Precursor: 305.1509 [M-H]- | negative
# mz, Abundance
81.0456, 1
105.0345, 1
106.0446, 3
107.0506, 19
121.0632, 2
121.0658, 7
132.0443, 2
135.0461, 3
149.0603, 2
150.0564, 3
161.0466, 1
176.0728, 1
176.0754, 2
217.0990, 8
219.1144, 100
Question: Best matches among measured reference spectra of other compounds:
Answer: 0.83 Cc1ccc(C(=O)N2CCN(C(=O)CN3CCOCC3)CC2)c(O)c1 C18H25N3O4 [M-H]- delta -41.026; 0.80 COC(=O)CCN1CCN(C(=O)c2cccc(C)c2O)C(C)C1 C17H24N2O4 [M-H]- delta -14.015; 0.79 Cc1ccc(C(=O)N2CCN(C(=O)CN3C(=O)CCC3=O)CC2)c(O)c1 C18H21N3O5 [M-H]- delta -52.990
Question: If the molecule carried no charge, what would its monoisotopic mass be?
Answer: 306.1580
Question: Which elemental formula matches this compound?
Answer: C16H22N2O4
Question: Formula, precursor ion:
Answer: C16H21N2O4-
Question: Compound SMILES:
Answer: Cc1ccc(C(=O)N2CCN(C(C)CC(=O)O)CC2)c(O)c1
Question: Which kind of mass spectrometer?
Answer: Bruker timsTOF Pro 2
Question: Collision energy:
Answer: 40 eV
Question: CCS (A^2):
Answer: 170.6
